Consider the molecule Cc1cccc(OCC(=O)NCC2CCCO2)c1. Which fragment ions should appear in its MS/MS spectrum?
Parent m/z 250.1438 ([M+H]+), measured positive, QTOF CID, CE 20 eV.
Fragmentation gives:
strong (>30%): 121.0656 166.0871 232.1336 250.1443
medium (5-30%): 85.0658 91.0553 109.0656 114.0922 149.0605 178.0869
weak (<5%): 84.0817 93.0711 96.0817 102.0920 142.0868 148.0758 220.1335
CCS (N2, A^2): 162.2
